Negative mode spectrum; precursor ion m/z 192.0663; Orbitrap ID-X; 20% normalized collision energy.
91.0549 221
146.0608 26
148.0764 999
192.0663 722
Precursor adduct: [M-H]-
What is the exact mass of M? 193.0739
Empirical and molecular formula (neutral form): C10H11NO3
Which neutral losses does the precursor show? CO2 (carbon dioxide) to 148.0764
Q: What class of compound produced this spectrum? Organic acids and derivatives / Carboxylic acids and derivatives
Known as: 4-Methylhippuric acid
Which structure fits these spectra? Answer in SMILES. O=C(NCC(=O)O)c1ccc(C)cc1
